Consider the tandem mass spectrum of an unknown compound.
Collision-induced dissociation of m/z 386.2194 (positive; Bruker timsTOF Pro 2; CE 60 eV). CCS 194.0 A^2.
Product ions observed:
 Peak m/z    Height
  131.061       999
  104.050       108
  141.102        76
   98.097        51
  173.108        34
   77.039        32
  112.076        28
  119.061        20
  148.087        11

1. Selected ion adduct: [M+H]+
2. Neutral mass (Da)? 385.2114
3. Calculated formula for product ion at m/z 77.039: C6H5+
4. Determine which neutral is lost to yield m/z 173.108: C9H15N3O3
5. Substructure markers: 77.039 = phenyl
6. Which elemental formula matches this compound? C20H27N5O3
7. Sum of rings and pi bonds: 10
8. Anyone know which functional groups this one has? amide, imide, urea, benzene ring, imidazole
9. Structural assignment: CCC1(CC)NC(=O)N(CC(=O)NCc2nc3ccccc3n2C(C)C)C1=O
